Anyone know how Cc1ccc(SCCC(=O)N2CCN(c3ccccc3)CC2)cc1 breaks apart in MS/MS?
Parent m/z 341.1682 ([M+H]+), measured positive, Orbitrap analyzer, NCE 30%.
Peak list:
DOMINANT (> 30 %) | 163.123 [C10H15N2+]
INTERMEDIATE (5–30 %) | 137.042 [C8H9S+] 151.058 [C9H11S+] 179.053 [C10H11OS+] 217.134 [C13H17N2O+] 341.168 [C20H25N2OS+]
MINOR (≤ 5 %) | 120.081 [C8H10N+] 123.026 [C7H7S+] 161.107 [C10H13N2+] 298.126 [C18H20NOS+]
